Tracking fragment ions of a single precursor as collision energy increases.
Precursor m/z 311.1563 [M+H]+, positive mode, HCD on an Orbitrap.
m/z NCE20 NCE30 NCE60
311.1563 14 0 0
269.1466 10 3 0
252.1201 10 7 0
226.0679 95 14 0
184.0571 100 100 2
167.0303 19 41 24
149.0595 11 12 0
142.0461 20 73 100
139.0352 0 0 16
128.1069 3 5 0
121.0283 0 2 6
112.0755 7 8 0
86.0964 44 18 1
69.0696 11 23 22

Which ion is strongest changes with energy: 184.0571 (C9H8F2NO+) at the low end, 142.0461 (C7H6F2N+) at the high end.
{"fragments": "269.1466 C14H19F2N2O+; 226.0679 C11H10F2NO2+; 184.0571 C9H8F2NO+; 167.0303 C9H5F2O+; 142.0461 C7H6F2N+; 139.0352 C8H5F2+; 86.0964 C5H12N+; 69.0696 C5H9+", "formula": "C16H20F2N2O2", "smiles": "CC(=O)NC(CC(=O)NC1CCCC1)c1c(F)cccc1F", "name": "N-cyclopentyl-3-(2,6-difluorophenyl)-3-acetamidopropanamide"}
